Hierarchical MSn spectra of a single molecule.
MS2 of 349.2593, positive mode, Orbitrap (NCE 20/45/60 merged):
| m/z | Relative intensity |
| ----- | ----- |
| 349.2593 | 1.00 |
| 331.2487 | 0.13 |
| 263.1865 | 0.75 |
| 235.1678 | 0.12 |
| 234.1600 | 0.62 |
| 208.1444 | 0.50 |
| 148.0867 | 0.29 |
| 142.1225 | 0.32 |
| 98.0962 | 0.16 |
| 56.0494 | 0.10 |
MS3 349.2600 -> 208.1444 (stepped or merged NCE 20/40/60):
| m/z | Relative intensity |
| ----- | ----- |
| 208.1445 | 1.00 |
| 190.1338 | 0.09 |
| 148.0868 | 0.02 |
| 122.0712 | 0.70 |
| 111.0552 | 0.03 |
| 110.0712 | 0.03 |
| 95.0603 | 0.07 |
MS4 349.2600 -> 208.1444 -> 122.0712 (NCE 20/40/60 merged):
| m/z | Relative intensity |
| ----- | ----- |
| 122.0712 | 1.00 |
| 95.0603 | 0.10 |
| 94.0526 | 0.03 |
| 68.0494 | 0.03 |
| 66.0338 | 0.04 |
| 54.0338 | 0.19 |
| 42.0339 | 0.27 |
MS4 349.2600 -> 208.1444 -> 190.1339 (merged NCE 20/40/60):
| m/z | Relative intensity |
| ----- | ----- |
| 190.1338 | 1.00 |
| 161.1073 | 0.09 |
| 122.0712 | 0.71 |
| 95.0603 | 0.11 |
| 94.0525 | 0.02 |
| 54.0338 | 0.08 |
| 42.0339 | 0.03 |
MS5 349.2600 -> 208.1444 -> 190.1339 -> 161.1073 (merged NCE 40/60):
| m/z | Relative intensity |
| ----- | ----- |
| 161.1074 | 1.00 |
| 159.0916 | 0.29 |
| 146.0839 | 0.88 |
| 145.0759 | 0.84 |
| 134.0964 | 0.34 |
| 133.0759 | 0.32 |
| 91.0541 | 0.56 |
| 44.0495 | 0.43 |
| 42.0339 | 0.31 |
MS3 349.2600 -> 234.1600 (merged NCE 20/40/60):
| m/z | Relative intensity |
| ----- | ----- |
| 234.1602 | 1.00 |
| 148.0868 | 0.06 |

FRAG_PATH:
C19H33N4O2+ -(C8H15NO)-> C11H18N3O+ -(C5H10O)-> C6H8N3+
C19H33N4O2+ -(C8H15NO)-> C11H18N3O+ -(H2O)-> C11H16N3+ -(CH3N)-> C10H13N2+
C19H33N4O2+ -(C6H13NO)-> C13H20N3O+
Q: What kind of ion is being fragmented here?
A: [M+H]+
Q: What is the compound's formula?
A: C19H32N4O2
Q: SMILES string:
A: OC1(C)CCN(c2cc(C)nc(C(C)N3CCC(C)(O)CC3)n2)CC1
